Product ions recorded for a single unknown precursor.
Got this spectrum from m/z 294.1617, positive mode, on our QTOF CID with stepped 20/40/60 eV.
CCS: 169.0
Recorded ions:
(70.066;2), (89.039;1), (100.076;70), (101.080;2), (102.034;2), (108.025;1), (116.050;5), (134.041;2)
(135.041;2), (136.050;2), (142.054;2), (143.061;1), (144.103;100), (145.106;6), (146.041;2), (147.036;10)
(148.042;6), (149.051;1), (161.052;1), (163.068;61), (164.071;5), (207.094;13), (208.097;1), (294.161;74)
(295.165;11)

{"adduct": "[M+H]+", "precursor_ion": "C15H21FN3O2+", "fragments": "207.094 C11H12FN2O+, 163.068 C9H8FN2+, 147.036 C8H4FN2+, 144.103 C7H14NO2+, 100.076 C5H10NO+", "formula": "C15H20FN3O2", "rdbe": "7", "smiles": "CN(CC(O)CN1CCOCC1)c1ccc(C#N)cc1F"}
